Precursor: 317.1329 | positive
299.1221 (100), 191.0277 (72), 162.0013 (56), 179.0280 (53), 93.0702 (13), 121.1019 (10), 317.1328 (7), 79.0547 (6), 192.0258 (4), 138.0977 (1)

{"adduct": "[M+H]+", "formula": "C17H20N2O2S", "fragments": "299.1221 C17H19N2OS+; 191.0277 C9H7N2OS+; 179.0280 C8H7N2OS+; 162.0013 C8H4NOS+; 121.1019 C9H13+; 93.0702 C7H9+; 79.0547 C6H7+", "smiles": "O=C(c1cccc2scnc12)N1CCC(O)(C2CCC2)CC1", "instrument": "Bruker timsTOF Pro 2", "collision_energy": "20 eV", "ccs": "259.3"}
